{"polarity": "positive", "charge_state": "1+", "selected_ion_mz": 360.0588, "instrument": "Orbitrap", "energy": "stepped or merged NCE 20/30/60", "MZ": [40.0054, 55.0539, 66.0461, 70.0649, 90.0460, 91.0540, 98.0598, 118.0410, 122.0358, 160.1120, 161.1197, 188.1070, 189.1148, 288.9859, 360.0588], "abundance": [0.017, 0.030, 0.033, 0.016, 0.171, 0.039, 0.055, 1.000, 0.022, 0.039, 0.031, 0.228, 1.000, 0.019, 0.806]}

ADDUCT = [M+H]+
NEUTRAL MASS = 359.0521
PRECURSOR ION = C18H19BrNO2+
FRAGMENTS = 189.1148 C12H15NO+; 188.1070 C12H14NO+; 118.0410 C8H6O+
DIAGNOSTIC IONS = 91.0540 = benzyl/tropylium
FORMULA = C18H18BrNO2
RDBE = 10
GROUPS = amide, benzene ring, pyrrolidine, aryl bromide
SMILES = O=C(c1ccc(COc2ccc(Br)cc2)cc1)N1CCCC1
